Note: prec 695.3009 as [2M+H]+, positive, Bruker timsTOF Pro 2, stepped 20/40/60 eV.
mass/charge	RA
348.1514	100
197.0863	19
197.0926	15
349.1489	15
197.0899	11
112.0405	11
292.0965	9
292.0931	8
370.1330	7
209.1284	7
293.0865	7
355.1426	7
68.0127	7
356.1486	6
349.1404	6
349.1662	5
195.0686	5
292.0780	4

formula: C15H20F3N3O3
fragments: 209.1284 C11H17N2O2+, 197.0899 C7H12F3N2O+, 68.0127 C3H2NO+
rdbe: 6
smiles: C1CC(N(C)C(=O)c2cc(C(C)CC)no2)C(=O)N1CC(F)(F)F
